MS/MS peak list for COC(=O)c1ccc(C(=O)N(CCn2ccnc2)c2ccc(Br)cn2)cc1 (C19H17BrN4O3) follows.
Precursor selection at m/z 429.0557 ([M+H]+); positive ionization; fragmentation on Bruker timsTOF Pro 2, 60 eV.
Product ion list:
mass/charge Abundance   ion
===================================
75.024      0.12        C6H3+
77.039      0.14        C6H5+
79.055      0.02        C6H7+
92.026      0.02
103.018     0.55        C7H3O+
107.050     0.06        C7H7O+
119.013     0.09        C7H3O2+
120.021     0.19
135.045     0.94        C8H7O2+
153.055     0.03
162.056     0.02        C9H8NO2+
163.039     1.00        C9H7O3+
163.051     0.14
Collision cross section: 196.6
